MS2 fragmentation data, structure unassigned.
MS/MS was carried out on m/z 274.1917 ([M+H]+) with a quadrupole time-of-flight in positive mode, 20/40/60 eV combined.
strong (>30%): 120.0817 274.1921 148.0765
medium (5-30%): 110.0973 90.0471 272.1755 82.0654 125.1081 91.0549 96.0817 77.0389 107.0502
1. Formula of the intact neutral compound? C16H23N3O
2. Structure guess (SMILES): CNC(=O)c1ccc(CN2CC3CCN(C)C3C2)cc1
3. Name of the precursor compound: rac-4-{[(3aR,6aR)-1-methyl-octahydropyrrolo[3,4-b]pyrrol-5-yl]methyl}-N-methylbenzamide
